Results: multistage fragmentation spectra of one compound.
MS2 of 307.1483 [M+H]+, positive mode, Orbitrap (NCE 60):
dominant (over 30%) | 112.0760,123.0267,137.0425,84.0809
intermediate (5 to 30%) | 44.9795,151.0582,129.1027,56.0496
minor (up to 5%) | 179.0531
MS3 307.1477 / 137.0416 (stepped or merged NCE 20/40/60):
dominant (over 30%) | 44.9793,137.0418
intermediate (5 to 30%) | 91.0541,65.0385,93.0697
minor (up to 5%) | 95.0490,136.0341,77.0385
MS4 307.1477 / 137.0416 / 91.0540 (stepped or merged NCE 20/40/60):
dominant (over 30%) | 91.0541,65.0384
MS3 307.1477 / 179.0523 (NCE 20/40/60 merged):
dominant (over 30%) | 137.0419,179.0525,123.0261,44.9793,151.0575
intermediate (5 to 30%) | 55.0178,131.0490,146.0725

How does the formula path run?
C16H23N2O2S+, minus C8H14N2O2 gives C8H9S+, minus CH2S gives C7H7+
C16H23N2O2S+, minus C6H12N2O gives C10H11OS+
Best-fit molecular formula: C16H22N2O2S. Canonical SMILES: Cc1ccc(SCCC(=O)N2CCC(C(N)=O)CC2)cc1.
